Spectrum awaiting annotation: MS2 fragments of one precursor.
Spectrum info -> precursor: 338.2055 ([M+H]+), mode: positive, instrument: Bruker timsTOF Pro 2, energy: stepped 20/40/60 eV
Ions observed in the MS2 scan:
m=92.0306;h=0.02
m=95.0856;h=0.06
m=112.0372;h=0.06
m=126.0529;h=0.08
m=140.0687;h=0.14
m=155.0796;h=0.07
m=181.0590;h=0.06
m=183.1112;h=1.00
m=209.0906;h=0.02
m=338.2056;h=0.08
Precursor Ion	C15H27F3N3O2+
Fragments	183.1112 C7H14F3N2+; 181.0590 C6H8F3N2O+; 155.0796 C5H10F3N2+; 140.0687 C5H9F3N+; 126.0529 C4H7F3N+
Formula	C15H26F3N3O2
Rdbe	3
Groups	alcohol; tertiary amine; urea; trifluoromethyl
Smiles	O=C(NC1CCCC1CCO)N1CCCN(CC(F)(F)F)CC1
